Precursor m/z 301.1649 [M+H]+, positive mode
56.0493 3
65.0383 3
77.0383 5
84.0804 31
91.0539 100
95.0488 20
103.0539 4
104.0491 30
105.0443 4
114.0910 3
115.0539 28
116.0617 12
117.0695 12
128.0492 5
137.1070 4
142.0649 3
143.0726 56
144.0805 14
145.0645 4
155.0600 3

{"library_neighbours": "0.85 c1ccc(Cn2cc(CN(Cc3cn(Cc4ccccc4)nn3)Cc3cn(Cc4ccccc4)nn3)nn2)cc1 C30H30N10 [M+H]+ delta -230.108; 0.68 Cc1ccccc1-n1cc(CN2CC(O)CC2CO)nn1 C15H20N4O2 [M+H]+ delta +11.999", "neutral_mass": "300.1586", "formula": "C16H20N4O2", "precursor_ion": "C16H21N4O2+", "fragments": "104.0491 C7H6N+, 95.0488 C6H7O+, 91.0539 C7H7+, 84.0804 C5H10N+, 77.0383 C6H5+", "diagnostic_ions": "91.0539 = benzyl/tropylium; 84.0804 = tetrahydropyridinium (piperidine type); 77.0383 = phenyl", "groups": "carboxylic acid; tertiary amine; benzene ring; piperidine", "smiles": "O=C(O)C1CCCCN1Cc1cn(Cc2ccccc2)nn1", "instrument": "Orbitrap ID-X", "collision_energy": "NCE 60"}
